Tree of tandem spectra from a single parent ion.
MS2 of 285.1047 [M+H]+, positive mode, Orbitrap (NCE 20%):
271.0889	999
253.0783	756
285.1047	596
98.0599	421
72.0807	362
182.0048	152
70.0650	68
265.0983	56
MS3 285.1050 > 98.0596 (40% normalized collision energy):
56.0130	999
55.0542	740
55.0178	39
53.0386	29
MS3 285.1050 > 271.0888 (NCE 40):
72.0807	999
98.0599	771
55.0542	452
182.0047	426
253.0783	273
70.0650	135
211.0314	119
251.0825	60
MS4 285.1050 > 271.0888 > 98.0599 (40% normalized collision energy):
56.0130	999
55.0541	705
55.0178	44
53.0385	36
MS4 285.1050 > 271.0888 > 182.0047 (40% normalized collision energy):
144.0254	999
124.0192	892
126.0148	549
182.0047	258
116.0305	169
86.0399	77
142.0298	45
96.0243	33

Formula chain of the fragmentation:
C13H15F2N2O3+ -(C8H7F2NO2)-> C5H8NO+
C13H15F2N2O3+ -(CH2)-> C12H13F2N2O3+ -(C7H5F2NO2)-> C5H8NO+
C13H15F2N2O3+ -(CH2)-> C12H13F2N2O3+ -(C4H11NO)-> C8H2F2NO2+
Formula	C13H14F2N2O3
Smiles	COC(=O)c1c(F)ccc(NC(=O)N2CCCC2)c1F
